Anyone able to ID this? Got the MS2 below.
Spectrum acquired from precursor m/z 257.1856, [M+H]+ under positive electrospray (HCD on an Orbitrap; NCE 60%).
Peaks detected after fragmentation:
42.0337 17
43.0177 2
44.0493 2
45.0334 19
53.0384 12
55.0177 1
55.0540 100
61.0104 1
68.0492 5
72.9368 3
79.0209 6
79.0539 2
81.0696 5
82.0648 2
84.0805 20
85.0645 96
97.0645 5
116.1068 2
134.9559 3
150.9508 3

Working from [M+H]+: M = 257.1856 - 1.0073 = 256.1783 Da.
Within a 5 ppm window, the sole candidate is C13H24N2O3 (error -1.4 ppm, RDBE 3).
Sub-formulas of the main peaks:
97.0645 C6H9O+, loss of C7H16N2O2
85.0645 C5H9O+, loss of C8H16N2O2
84.0805 C5H10N+, loss of C8H15NO3
81.0696 C6H9+, loss of C7H16N2O3
68.0492 C4H6N+, loss of C9H19NO3
55.0540 C4H7+, loss of C9H18N2O3
53.0384 C4H5+, loss of C9H20N2O3
45.0334 C2H5O+, loss of C11H20N2O2
42.0337 C2H4N+, loss of C11H21NO3
Fragment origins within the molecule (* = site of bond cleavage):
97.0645 *CC1CCCOC1
84.0805 *C1CC(N(*)C)C1
55.0540 *C1CC(*)C1
53.0384 *C1CC(*)C1
The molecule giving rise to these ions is COC1CC(N(C)C(=O)NCC2CCCOC2)C1 (C13H24N2O3).
